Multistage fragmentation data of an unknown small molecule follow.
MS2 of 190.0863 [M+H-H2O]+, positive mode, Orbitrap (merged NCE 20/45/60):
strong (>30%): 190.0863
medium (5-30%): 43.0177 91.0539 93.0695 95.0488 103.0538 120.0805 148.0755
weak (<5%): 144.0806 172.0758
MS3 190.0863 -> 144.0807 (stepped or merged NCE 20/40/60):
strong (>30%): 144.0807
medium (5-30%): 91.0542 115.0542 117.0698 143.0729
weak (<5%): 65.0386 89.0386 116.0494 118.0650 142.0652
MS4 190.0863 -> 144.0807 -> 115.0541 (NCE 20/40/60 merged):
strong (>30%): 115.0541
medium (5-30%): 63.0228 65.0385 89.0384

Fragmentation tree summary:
C11H12NO2+ -(CH2O2)-> C10H10N+ -(CH3N)-> C9H7+
{"formula": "C11H13NO3", "smiles": "CC(=O)Nc1c(C)cc(C)cc1C(=O)O"}
